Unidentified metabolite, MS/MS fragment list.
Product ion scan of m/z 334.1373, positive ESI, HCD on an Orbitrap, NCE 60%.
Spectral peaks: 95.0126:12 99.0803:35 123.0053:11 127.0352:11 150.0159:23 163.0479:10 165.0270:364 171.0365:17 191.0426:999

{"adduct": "[M+H]+", "precursor_ion": "C14H19F3N3O3+", "fragments": "191.0426 C7H6F3N2O+, 165.0270 C5H4F3N2O+, 99.0803 C6H11O+", "formula": "C14H18F3N3O3", "rdbe": "6", "smiles": "CC(C(=O)NCC1CCOCC1)n1nc(C(F)(F)F)ccc1=O"}
